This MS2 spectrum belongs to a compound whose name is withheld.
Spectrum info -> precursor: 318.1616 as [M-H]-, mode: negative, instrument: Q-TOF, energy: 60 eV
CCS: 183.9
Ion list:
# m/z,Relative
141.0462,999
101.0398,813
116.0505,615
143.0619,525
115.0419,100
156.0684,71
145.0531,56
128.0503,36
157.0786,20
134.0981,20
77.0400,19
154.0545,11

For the [M-H]- case the neutral comes to 318.1616 + 1.0073 = 319.1689 Da.
Neutral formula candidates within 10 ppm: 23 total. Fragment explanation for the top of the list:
C20H21N3O +1.3 ppm, 100%
C17H22FN3O2 -2.3 ppm, 100%
C13H18FN9 +6.1 ppm, 100%
C20H21N3O and C13H18FN9 tie on the fragments. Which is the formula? C20H21N3O (+1.3 ppm, RDBE 12).
Working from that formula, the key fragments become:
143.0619 C9H7N2-, loss of C11H13NO
141.0462 C9H5N2-, loss of C11H15NO
116.0505 C8H6N-, loss of C12H14N2O
115.0419 C8H5N-, loss of C12H15N2O
101.0398 C8H5-, loss of C12H15N3O
The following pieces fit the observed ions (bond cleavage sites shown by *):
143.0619 *n1cc(-c2ccccc2)cn1
141.0462 *n1cc(-c2ccccc2)cn1
Best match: CCc1cccc(C)c1NC(=O)Cn1cc(-c2ccccc2)cn1 [C20H21N3O]
